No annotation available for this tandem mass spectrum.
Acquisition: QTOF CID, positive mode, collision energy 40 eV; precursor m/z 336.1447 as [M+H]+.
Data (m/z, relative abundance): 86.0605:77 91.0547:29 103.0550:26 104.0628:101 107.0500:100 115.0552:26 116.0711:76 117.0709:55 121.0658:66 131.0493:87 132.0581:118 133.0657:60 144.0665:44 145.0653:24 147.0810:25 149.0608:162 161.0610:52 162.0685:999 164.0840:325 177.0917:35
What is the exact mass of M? 335.1369
Parent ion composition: C17H22NO6+
Key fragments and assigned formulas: 164.0840 C10H12O2+, 162.0685 C10H10O2+, 149.0608 C9H9O2+, 132.0581 C9H8O+, 104.0628 C8H8+
Determine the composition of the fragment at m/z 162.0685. C10H10O2+
Neutral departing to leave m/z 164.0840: C7H10NO4
Formula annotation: C17H21NO6
Number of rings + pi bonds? 8
Substructure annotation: carboxylic acid; amide; methoxy; benzene ring; morpholine
Canonical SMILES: CC=Cc1ccc(OCC(=O)N2CCOCC2C(=O)O)c(OC)c1
